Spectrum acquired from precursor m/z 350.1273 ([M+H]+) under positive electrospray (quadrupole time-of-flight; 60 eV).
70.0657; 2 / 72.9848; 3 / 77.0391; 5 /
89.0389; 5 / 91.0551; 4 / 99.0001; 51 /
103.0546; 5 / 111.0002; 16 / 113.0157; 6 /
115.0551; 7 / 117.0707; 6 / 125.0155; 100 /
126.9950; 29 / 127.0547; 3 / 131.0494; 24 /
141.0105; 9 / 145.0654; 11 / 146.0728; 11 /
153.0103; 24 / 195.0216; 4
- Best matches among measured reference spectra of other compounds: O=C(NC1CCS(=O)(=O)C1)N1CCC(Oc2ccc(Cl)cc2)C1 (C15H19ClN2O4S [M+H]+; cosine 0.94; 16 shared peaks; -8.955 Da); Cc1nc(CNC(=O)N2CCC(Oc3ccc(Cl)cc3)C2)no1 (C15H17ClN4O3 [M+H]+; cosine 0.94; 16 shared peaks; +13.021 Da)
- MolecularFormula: C17H20ClN3O3
- Give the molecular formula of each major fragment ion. 153.0103 C8H6ClO+, 145.0654 C10H9O+, 141.0105 C7H6ClO+, 131.0494 C9H7O+, 126.9950 C6H4ClO+, 125.0155 C7H6Cl+, 111.0002 C6H4Cl+, 99.0001 C5H4Cl+
- Lost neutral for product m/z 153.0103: C9H15N3O2
- Diagnostic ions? 125.0155 = chlorobenzyl
- Candidate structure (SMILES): CCc1onc(C)c1NC(=O)N1CCC(Oc2ccccc2Cl)C1
